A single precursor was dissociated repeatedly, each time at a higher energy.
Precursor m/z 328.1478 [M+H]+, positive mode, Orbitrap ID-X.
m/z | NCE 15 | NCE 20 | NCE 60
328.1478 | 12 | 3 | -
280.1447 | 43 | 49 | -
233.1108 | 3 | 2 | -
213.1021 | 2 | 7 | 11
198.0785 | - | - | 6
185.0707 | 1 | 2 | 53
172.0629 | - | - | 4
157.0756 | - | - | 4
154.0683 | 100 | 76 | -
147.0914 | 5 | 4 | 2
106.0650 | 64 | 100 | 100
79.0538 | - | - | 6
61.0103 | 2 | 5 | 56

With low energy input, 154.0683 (C8H12NS+) is the prominent product ion; with high energy input, 106.0650 (C7H8N+) is.
Fragments	280.1447 C17H18N3O+; 213.1021 C13H13N2O+; 185.0707 C11H9N2O+; 154.0683 C8H12NS+; 106.0650 C7H8N+; 61.0103 C2H5S+
Formula	C18H21N3OS
Smiles	c1cccn1C(CCSC)C(=O)Nc1ccc2c(ccn2C)c1
